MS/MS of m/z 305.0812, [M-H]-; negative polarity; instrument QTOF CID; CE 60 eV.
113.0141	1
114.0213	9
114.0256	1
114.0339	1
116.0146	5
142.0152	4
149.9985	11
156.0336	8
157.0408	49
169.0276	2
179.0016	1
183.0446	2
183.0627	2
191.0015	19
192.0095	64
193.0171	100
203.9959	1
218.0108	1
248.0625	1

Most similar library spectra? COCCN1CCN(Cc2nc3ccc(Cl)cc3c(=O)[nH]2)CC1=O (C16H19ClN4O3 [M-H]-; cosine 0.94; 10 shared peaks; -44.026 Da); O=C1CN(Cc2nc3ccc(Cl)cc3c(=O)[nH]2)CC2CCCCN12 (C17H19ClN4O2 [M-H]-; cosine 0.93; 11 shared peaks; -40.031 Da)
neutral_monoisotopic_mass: 306.0884
Candidate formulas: C14H15ClN4O2 (+0.4 ppm), C12H16F6S (+2.6 ppm), C12H11FN6O3 (+2.6 ppm), C9H17F3N2O4S (+7.7 ppm); 66 CHNOPSFCl formulas within 10 ppm
Molecular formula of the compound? C14H15ClN4O2
Exercise: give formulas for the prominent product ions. 193.0171 C9H6ClN2O-, 191.0015 C9H4ClN2O-, 157.0408 C9H5N2O-, 149.9985 C7H3ClN2-, 114.0213 C7H2N2-
How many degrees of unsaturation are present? 9
Proposed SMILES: CC1CN(Cc2nc3ccc(Cl)cc3c(=O)[nH]2)CC(=O)N1
